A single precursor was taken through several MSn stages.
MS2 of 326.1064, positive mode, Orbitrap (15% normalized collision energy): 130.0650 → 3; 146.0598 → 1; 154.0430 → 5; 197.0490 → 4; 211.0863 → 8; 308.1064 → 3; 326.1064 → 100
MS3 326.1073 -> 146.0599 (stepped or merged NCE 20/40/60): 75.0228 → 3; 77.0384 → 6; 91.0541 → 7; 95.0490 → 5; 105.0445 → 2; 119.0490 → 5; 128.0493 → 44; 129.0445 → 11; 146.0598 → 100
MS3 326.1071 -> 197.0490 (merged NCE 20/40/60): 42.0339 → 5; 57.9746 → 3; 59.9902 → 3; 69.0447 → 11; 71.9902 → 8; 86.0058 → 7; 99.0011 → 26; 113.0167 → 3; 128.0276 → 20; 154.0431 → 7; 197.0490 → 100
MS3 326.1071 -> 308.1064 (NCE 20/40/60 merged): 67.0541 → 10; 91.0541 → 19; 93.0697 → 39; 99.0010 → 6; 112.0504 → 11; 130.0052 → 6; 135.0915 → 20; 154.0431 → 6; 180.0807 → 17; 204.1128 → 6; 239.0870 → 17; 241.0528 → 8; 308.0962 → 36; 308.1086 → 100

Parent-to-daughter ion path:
C16H16N5OS+ -(C9H7N)-> C7H9N4OS+
ADDUCT: [M+H]+
FORMULA: C16H15N5OS
SMILES: n1nc(C)sc1N1CC(NC(=O)c2ccc3ccccc3n2)C1
